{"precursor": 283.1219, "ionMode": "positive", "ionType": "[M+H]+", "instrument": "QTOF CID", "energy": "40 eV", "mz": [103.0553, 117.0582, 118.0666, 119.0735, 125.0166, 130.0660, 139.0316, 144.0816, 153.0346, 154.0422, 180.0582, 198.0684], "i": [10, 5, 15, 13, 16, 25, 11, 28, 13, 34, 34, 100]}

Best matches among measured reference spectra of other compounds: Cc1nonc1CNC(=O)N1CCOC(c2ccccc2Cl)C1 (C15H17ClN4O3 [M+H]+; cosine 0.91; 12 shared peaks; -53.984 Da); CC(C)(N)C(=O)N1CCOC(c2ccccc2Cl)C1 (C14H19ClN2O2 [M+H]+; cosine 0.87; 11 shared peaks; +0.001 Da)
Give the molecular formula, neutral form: C14H19ClN2O2
Unsaturation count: 6
Translate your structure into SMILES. CCC(N)C(=O)N1CCOC(c2ccccc2Cl)C1
